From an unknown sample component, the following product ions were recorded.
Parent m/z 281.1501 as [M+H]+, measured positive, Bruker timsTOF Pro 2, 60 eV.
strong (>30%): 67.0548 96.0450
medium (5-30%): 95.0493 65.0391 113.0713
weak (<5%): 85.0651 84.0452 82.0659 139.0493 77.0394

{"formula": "C14H20N2O4", "smiles": "CCOC(=O)C1(C(=O)NCc2cc(C)on2)CCCC1"}
